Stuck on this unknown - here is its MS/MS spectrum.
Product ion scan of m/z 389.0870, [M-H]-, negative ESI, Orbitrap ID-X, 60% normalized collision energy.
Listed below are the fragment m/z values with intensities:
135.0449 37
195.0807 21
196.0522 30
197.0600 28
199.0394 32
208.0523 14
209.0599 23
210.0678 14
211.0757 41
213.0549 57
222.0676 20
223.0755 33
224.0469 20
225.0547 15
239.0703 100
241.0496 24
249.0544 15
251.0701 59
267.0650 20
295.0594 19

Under [M-H]-, neutral M equals 389.0870 + 1.0073 = 390.0943 Da.
95 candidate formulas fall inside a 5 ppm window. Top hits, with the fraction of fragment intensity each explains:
C13H19N4O8P +0.6 ppm, 100%
C20H19FO5S +1.4 ppm, 100%
C13H11FN10O4 -1.5 ppm, 100%
C12H15FN6O8 +1.9 ppm, 100%
C19H18O9 -2.1 ppm, 100%
Result: C19H18O9 (-2.1 ppm, RDBE 11). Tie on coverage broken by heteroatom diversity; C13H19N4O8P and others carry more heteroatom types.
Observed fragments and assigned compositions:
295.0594 C17H11O5-, loss of C2H6O4
267.0650 C16H11O4-, loss of C3H6O5
135.0449 C8H7O2-, loss of C11H10O7
Bond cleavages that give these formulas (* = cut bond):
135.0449 *c1c(C)cc(O)c(CO)c1*
Verdict: OC(=O)c1c(C)c2c(c(COC)c1O)OC(=O)c1c(C)cc(O)c(CO)c1O2 (formula C19H18O9).
Any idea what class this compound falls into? Phenylpropanoids and polyketides > Depsides and depsidones
